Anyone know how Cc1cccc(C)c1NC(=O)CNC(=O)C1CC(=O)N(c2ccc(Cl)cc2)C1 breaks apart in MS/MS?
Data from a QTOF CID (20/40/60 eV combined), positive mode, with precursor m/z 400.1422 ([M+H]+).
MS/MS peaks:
large, above 30% of base peak at m/z 122.097 140.027.
medium, 5-30% at m/z 105.070 194.037 222.032 251.058 261.124 279.054 400.142.
